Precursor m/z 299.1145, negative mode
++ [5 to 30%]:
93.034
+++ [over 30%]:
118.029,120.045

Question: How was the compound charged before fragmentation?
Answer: [M-H]-
Question: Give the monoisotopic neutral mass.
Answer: 300.1222
Question: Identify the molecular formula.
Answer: C15H16N4O3
Question: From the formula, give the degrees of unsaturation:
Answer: 10
Question: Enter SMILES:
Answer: c1nn(C(C)C)cc1NC(=O)c1ccc2c(c1)NC(=O)CO2
Question: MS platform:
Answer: Orbitrap ID-X
Question: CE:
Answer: NCE 60%
